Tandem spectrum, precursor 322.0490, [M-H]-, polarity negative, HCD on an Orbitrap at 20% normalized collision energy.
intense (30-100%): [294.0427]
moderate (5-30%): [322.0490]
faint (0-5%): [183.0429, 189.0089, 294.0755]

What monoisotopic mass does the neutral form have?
323.0574
Formula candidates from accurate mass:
C15H14ClNO5 (+0.7 ppm), C6H16ClF2N7S2 (-0.8 ppm), C16H10ClN5O (-3.4 ppm), C12H19FNO2PS2 (-5.0 ppm); 39 CHNOPSFCl formulas within 5 ppm
Assigned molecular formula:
C16H10ClN5O
What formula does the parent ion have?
C16H9ClN5O-
RDBE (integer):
14
Which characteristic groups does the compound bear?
ketone; nitrile; benzene ring; aryl chloride
What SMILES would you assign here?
c1(Cl)ccc(-n2nnnc2C(C#N)C(=O)c2ccccc2)cc1
Which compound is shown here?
2-[1-(4-chlorophenyl)-1H-tetraazol-5-yl]-3-oxo-3-phenylpropanenitrile
